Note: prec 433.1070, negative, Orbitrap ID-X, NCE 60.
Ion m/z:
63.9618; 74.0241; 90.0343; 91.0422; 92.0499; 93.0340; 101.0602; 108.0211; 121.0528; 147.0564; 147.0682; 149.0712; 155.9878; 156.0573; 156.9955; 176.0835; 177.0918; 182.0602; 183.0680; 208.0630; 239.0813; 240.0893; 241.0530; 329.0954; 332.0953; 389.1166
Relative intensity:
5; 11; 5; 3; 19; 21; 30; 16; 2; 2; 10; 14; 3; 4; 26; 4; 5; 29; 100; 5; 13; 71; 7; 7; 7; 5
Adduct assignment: [M-H]-
Which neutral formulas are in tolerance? C20H22N2O7S (-1.1 ppm), C26H17F3O3 (+3.0 ppm), C14H28Cl2N4O5S (-3.4 ppm), C24H19F5S (+3.5 ppm); 142 CHNOPSFCl formulas within 5 ppm
Based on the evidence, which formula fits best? C20H22N2O7S
Class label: Benzene and substituted derivatives / Benzoic acids and derivatives
Which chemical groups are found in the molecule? carboxylic acid, ester, amide, aniline nitrogen, sulfonamide, benzene ring
2D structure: CC(C)(C)C(=O)Oc1ccc(S(=O)(=O)Nc2ccccc2C(=O)NCC(=O)O)cc1
Proper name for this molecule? Sivelestat
